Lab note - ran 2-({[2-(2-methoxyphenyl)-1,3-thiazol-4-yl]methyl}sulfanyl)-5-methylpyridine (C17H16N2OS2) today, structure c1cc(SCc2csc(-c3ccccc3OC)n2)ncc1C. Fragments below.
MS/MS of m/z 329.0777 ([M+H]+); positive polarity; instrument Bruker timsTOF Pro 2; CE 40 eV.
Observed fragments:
Major [>30%] at m/z 134.061	204.048.
Moderate [5-30%] at m/z 70.996	107.050	160.076.
Minor [<5%] at m/z 131.050	144.057	170.061	171.068	177.038	189.025.
